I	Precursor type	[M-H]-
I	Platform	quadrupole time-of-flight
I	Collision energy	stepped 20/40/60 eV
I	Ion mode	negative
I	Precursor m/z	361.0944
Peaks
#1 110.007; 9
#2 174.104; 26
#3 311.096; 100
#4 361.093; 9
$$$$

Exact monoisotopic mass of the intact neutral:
362.1013
Formulas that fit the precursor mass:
C17H22ClF2O2P (+0.8 ppm), C17H16F2N4OS (+1.1 ppm), C10H22N2O10S (+6.0 ppm), C13H22ClF3N2O2S (-7.1 ppm), C14H12F2N8O2 (-9.5 ppm); 116 CHNOPSFCl formulas within 10 ppm
What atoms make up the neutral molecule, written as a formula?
C17H16F2N4OS
Annotated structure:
FC(F)Sc1ncccc1C(=O)NCCCc1nc2ccccc2[nH]1
